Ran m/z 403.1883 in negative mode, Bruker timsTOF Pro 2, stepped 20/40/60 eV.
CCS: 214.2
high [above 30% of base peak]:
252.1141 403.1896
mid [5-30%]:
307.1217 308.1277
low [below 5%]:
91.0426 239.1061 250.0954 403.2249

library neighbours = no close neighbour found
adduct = [M-H]-
formula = C22H24N6O2
smiles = Cc1ccc(NC(=O)c2ccc(NCc3nccn3C)cc2)cc1N1CCNC1=O
name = 4-{[(1-methyl-1H-imidazol-2-yl)methyl]amino}-N-[4-methyl-3-(2-oxoimidazolidin-1-yl)phenyl]benzamide
